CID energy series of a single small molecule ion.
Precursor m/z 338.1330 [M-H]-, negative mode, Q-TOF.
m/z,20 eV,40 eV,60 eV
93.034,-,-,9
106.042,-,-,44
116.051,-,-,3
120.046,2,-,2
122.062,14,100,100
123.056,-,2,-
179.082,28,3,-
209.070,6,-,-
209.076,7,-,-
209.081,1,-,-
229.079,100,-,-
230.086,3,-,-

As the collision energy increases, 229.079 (C10H11F2N2O2-) gives way to 122.062 (C7H8NO-) as the dominant ion.
- Give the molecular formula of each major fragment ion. 229.079 C10H11F2N2O2-; 179.082 C9H11N2O2-; 122.062 C7H8NO-
- what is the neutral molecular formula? C16H19F2N3O3
- Assigned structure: Cc1noc(C)c1CN(C)C(=O)NCc1cccc(OC(F)F)c1
